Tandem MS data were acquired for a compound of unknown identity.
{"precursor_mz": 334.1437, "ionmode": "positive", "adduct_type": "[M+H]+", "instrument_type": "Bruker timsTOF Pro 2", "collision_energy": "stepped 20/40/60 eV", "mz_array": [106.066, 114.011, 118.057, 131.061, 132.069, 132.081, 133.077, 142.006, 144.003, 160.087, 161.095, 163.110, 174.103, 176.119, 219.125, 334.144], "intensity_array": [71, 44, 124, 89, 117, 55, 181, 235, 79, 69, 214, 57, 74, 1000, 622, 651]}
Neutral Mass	333.1356
Precursor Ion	C16H21ClN5O+
Fragments	219.125 C11H15N4O+; 176.119 C10H14N3+; 142.006 C6H5ClNO+; 132.069 C8H8N2+; 131.061 C8H7N2+
Formula	C16H20ClN5O
Rdbe	9
Groups	amide, aniline nitrogen, pyrrolidine, aryl chloride
Smiles	c1cc(C2CCCN2C(=O)c2cc(Cl)cn2C)nnc1N(C)C
Name	6-[1-(4-chloro-1-methyl-1H-pyrrole-2-carbonyl)pyrrolidin-2-yl]-N,N-dimethylpyridazin-3-amine
